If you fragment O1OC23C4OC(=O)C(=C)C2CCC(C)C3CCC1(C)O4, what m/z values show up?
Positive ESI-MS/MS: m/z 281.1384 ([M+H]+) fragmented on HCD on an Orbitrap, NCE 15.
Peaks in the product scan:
245.1174   100.0
217.1224   75.8
263.1281   67.6
199.1114   58.7
177.0907   54.7
131.0853   48.5
159.0802   47.6
227.1066   47.0
171.1167   40.9
203.1067   35.6
175.1116   33.0
149.0958   27.9
189.1272   27.7
187.0751   27.1
157.1007   26.1
185.0957   22.3
